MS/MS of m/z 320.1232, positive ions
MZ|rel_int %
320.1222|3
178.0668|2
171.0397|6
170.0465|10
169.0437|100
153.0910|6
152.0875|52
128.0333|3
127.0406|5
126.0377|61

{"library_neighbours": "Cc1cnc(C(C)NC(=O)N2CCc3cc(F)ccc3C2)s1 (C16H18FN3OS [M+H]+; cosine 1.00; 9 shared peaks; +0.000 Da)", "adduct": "[M+H]+", "neutral_mass": "319.1155", "formula": "C16H18FN3OS", "fragments": "169.0437 C7H9N2OS+; 152.0875 C9H11FN+; 126.0377 C6H8NS+", "smiles": "N1(C(=O)NC(C)c2ncc(C)s2)CCc2ccc(F)cc2C1", "instrument": "Bruker timsTOF Pro 2", "collision_energy": "20 eV", "ccs": "176.6"}
